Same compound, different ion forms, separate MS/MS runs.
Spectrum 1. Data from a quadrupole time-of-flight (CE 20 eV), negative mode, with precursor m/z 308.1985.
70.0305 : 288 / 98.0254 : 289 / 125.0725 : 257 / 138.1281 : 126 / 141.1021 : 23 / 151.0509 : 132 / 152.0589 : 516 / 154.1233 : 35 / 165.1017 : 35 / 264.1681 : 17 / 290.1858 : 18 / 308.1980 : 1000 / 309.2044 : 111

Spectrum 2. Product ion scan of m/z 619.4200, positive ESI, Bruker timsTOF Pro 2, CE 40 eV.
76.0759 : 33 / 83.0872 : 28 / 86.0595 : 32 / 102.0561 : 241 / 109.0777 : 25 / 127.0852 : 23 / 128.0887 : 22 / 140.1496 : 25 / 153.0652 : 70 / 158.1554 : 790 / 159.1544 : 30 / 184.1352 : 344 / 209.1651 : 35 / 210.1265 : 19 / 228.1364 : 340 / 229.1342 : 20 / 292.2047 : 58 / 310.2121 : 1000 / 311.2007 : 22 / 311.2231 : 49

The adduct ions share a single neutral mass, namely 309.2058 from 308.1985 as [M-H]-, 309.2064 from 619.4200 as [2M+H]+.
Which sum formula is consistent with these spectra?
C16H27N3O3
Major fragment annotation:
from the [M-H]- precursor, 152.0589 C7H8N2O2-, 151.0509 C7H7N2O2-, 125.0725 C6H9N2O-, 98.0254 C4H4NO2-, 70.0305 C3H4NO-
Identify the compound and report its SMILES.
CCc1noc(C)c1NC(=O)N(CC(C)O)C1CCCCC1
